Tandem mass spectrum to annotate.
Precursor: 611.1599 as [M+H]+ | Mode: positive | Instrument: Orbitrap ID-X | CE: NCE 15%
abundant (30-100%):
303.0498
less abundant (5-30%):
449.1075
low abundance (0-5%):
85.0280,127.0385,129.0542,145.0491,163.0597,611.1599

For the [M+H]+ case the neutral comes to 611.1599 - 1.0073 = 610.1526 Da.
Searched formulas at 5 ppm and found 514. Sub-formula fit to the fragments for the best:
C21H31FN6O10S2 -0.1 ppm, 100%
C33H32Cl2O7 +0.2 ppm, 99%
C30H20F2N8O5 +0.2 ppm, 100%
C27H29F2N2O10P -0.3 ppm, 99%
C27H30O16 -1.2 ppm, 99%
Coverage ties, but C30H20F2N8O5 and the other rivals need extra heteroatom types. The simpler C27H30O16 is right (-1.2 ppm; RDBE 13).
Working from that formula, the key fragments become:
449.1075 C21H21O11+, loss of an anhydrohexose (C6H10O5)
303.0498 C15H11O7+, loss of C12H20O9
145.0491 C6H9O4+, loss of C21H22O12
NP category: Shikimates and Phenylpropanoids > Flavonoids > Flavonols
The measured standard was Rhodiosin (C27H30O16), SMILES OC1C(CO)OC(OC2C(O)C(C)OC(Oc3cc(O)c4c(=O)c(O)c(-c5ccc(O)cc5)oc4c3O)C2O)C(O)C1O.
